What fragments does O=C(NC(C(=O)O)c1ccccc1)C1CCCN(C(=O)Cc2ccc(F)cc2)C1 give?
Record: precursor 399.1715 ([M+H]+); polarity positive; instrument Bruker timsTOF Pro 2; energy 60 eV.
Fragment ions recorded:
> 69.071(6) "C5H9+"
> 79.055(9)
> 83.030(5)
> 83.050(2) "C5H7O+"
> 84.081(100) "C5H10N+"
> 94.065(4) "C6H8N+"
> 106.066(15) "C7H8N+"
> 109.045(80) "C7H6F+"
> 112.076(89) "C6H10NO+"
Ion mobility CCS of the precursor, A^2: 192.9
